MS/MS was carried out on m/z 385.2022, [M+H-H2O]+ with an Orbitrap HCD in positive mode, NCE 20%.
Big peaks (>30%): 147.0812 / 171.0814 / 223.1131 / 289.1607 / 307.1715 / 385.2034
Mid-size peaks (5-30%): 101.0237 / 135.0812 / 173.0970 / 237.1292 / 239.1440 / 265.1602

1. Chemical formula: C23H30O6
2. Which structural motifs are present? ester; ketone; alcohol; steroid-type tetracycle
3. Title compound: prednisolone acetate
4. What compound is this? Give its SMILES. CC(=O)OCC(=O)C1(O)CCC2C3CCC4=CC(=O)C=CC4(C)C3C(O)CC21C
